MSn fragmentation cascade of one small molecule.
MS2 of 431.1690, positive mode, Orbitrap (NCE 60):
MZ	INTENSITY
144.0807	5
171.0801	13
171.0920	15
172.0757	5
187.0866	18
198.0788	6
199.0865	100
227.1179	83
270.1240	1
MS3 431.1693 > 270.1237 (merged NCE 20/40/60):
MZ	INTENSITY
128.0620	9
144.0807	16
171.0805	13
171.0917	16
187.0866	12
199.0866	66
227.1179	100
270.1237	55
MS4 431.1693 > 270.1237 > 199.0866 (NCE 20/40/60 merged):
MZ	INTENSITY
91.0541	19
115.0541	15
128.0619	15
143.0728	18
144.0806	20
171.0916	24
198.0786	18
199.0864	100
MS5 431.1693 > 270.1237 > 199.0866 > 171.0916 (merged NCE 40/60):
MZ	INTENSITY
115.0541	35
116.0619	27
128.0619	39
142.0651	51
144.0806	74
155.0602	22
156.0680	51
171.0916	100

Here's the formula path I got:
C22H22F3N4O2+ -(C7H6F3N)-> C15H16N3O2+ -(C3H5NO)-> C12H11N2O+ -(CO)-> C11H11N2+
adduct	[M+H]+
formula	C22H21F3N4O2
smiles	Cc1ccc(-c2ccc(=O)n(CCCNC(=O)Nc3cccc(C(F)(F)F)c3)n2)cc1
